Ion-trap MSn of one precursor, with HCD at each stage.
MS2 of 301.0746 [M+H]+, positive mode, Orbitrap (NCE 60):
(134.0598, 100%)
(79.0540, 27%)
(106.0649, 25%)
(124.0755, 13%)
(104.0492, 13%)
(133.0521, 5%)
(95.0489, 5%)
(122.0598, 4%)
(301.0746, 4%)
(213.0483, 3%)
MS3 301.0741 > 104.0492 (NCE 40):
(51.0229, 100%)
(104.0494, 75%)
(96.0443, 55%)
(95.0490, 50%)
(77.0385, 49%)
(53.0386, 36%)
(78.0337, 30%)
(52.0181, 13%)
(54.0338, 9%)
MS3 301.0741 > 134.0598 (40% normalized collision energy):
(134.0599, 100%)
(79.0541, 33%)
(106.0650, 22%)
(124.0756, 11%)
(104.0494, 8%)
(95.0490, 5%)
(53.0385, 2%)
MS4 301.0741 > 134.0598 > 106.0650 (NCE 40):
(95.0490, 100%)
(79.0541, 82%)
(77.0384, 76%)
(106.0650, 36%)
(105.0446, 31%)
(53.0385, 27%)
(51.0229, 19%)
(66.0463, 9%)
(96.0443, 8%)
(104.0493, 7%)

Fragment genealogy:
C16H14ClN2O2+ -(C9H8ClNO2)-> C7H6N+
C16H14ClN2O2+ -(C8H6ClNO)-> C8H8NO+ -(CO)-> C7H8N+
MolecularFormula: C16H13ClN2O2. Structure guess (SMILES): Cc1ccc2oc(C(=O)Nc3cccc(Cl)c3C)cc2n1.
